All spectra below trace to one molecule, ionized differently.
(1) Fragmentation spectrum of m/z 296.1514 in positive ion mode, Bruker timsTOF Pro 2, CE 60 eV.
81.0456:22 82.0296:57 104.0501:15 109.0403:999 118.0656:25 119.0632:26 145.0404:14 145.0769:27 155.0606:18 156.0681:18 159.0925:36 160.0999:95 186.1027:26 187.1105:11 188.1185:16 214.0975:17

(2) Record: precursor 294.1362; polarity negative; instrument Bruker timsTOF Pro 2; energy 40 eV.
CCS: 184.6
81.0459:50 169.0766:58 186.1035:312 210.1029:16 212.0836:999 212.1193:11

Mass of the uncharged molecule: 295.1441 from 296.1514 as [M+H]+; 295.1435 from 294.1362 as [M-H]-.
Formula	C16H17N5O
Fragments	from the [M-H]- precursor, 212.0836 C12H10N3O-; 186.1035 C11H12N3-; 169.0766 C11H9N2-; 81.0459 C4H5N2-
Smiles	Cc1nc(-c2cccc(NC(=O)c3cnn(C)c3)c2)[nH]c1C
